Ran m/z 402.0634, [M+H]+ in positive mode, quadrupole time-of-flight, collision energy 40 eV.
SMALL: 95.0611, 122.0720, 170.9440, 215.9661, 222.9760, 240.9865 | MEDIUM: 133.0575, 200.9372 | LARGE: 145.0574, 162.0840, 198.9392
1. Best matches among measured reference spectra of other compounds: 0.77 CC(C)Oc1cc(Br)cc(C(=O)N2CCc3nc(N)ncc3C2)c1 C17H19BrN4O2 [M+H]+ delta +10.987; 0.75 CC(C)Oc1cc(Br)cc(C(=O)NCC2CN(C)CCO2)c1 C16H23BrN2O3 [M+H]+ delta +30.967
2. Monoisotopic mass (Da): 401.0550
3. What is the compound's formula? C16H18BrF2N3O2
4. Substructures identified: amide, benzene ring, imidazole, aryl bromide
5. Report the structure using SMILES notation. CC(C)Oc1cc(Br)ccc1C(=O)NCCc1nccn1C(F)F
